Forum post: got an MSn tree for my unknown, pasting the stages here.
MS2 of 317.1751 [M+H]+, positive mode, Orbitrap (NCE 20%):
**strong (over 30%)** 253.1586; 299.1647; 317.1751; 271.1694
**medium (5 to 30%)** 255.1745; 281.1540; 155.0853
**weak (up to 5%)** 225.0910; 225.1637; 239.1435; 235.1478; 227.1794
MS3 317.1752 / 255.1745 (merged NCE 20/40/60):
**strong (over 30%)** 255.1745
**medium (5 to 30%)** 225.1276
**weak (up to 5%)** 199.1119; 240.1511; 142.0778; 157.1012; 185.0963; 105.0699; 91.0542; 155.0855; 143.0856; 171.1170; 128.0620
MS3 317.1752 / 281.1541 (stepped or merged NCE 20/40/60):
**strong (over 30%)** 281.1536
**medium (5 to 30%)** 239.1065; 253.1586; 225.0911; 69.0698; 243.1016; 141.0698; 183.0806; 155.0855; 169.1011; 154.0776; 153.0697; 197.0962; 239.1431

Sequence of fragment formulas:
C19H25O4+, minus CH2O3 gives C18H23O+
C19H25O4+, minus H4O2 gives C19H21O2+
Q: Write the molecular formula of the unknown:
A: C19H24O4
Q: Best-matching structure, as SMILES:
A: C=CC1(C)C=C2C(=O)OC(=O)C3=C(CCCC3(C)C)C2(O)CC1
Q: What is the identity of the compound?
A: 11a-Hydroxy-4,4,9-trimethyl-9-vinyl-1,2,3,4,9,10,11,11a-octahydrodibenzo[c,e]oxepine-5,7-dione
